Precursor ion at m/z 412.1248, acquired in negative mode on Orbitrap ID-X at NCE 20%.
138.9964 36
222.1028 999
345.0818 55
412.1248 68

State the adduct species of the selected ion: [M-H]-. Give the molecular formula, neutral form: C23H19N5OS. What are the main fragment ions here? 345.0818 C19H13N4OS-, 222.1028 C14H12N3-. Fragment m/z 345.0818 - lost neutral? C4H5N. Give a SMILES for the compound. O=C(Cc1csc(-n2cccc2)n1)NC(c1ccccc1)c1nc2ccccc2[nH]1.
